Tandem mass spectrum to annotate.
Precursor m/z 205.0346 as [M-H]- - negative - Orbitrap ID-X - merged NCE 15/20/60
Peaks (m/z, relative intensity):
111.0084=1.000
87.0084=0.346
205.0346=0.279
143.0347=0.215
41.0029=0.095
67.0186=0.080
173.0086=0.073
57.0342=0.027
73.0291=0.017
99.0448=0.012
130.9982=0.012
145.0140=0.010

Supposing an [M-H]- ion, M works out to 205.0346 + 1.0073 = 206.0419 Da.
Against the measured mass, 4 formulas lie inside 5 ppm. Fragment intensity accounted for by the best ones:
C6H5F3N4O +1.6 ppm, 10%
C8H11FO3S +2.8 ppm, 84%
C7H10O7 -3.8 ppm, 100%
m/z 143.0347 -> C6H7O4- (from C7H10O7); no match within C8H11FO3S.
C7H10O7 accounts for the largest share of fragment intensity and is selected (-3.8 ppm, RDBE 3).
Top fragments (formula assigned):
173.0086 C6H5O6-, loss of methanol (CH4O)
143.0347 C6H7O4-, loss of CH2O3
111.0084 C5H3O3-, loss of C2H6O4
87.0084 C3H3O3-, loss of C4H6O4
67.0186 C4H3O-, loss of C3H6O6
41.0029 C2HO-, loss of C5H8O6
What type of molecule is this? Carboxylic acids and derivatives / Tricarboxylic acids and derivatives
Literature-reported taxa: Citrus trifoliata
Compound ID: 3-Hydroxy-3-(methoxycarbonyl)pentanedioic acid; molecular formula C7H10O7; SMILES C(O)(CC(=O)O)(CC(=O)O)C(=O)OC
